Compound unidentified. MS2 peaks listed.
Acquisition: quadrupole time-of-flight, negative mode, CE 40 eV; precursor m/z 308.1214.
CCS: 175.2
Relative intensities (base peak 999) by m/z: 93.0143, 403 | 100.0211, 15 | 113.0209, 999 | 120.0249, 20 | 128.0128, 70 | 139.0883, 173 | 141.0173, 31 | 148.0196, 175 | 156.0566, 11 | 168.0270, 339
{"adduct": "[M-H]-", "formula": "C15H17F2N3O2", "smiles": "O=C1CN(C(=O)NCc2cc(F)ccc2F)CN1CC1CC1"}
